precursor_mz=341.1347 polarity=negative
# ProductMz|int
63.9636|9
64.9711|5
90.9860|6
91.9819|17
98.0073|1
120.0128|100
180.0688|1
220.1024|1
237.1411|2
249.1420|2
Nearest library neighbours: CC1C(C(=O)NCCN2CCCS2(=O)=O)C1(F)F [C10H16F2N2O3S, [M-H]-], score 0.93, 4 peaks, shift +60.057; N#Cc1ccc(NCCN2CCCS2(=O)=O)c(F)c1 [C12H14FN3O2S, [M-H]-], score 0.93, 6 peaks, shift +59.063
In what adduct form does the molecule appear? [M-H]-
Which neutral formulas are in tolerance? C16H23FN2O3S (+1.9 ppm), C21H20F2O2 (-3.4 ppm), C16H18N6O3 (-6.0 ppm), C9H24ClN8O2P (-8.4 ppm), C13H25Cl2FN4O (+8.9 ppm); 64 CHNOPSFCl formulas within 10 ppm
Top-ranked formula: C16H23FN2O3S
Assign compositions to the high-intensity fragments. 120.0128 C3H6NO2S-; 91.9819 CH2NO2S-; 63.9636 O2S-
How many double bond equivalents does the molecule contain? 6
Structure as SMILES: CC(C)(C)C(NC(=O)CN1CCCS1(=O)=O)c1ccc(F)cc1
Which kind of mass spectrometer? Bruker timsTOF Pro 2
Collision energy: 40 eV
CCS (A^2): 179.2
